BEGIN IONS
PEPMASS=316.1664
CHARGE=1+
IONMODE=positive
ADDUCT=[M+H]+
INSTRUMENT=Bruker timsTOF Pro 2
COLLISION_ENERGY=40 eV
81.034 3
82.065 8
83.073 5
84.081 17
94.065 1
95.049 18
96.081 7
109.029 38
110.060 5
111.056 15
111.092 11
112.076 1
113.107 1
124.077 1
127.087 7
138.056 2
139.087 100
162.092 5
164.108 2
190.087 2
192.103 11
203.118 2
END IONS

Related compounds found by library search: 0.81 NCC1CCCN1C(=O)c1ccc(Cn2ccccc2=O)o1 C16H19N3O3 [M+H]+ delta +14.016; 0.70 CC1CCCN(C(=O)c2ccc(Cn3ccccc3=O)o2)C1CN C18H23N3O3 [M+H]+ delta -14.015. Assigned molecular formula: C17H21N3O3. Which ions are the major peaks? 139.087 C7H11N2O+, 111.056 C5H7N2O+, 109.029 C6H5O2+, 95.049 C6H7O+, 84.081 C5H10N+. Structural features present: amide, secondary amine, pyridine, piperidine, furan. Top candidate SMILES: CNC1CCCN(C(=O)c2ccc(Cn3ccccc3=O)o2)C1.
